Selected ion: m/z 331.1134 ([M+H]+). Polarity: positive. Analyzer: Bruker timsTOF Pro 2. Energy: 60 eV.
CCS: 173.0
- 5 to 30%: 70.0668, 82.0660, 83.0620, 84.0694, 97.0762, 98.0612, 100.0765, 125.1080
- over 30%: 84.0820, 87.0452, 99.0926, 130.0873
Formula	C14H19FN2O4S
Smiles	O=C(O)CCCN1CCN(S(=O)(=O)c2ccccc2F)CC1
